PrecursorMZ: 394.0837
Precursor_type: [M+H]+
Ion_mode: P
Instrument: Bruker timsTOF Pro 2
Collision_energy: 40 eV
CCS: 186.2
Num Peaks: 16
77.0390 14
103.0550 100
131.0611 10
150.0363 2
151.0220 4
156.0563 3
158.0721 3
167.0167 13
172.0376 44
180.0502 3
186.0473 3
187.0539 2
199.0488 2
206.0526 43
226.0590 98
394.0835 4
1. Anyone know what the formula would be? C18H14F3N3O2S
2. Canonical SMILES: O=S(=O)(Nc1cnn(-c2ccccc2)c1C(F)(F)F)c1ccc(C=C)cc1
